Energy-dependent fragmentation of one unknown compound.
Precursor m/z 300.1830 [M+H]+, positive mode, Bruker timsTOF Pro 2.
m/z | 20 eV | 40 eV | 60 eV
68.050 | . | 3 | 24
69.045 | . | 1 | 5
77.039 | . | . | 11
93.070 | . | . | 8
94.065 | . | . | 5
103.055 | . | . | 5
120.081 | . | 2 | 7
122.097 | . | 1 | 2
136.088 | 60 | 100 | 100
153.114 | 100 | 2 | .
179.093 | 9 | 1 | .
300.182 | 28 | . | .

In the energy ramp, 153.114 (C7H13N4+) starts as the base peak and 136.088 (C7H10N3+) ends as it.
Question: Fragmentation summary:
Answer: 153.114 C7H13N4+; 136.088 C7H10N3+; 77.039 C6H5+; 68.050 C4H6N+
Question: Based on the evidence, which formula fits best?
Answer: C16H21N5O
Question: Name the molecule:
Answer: 1-(4-ethylphenyl)-3-{2-methyl-5H,6H,7H,8H-[1,2,4]triazolo[1,5-a]pyridin-8-yl}urea
Question: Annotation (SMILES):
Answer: CCc1ccc(NC(=O)NC2CCCn3nc(C)nc32)cc1
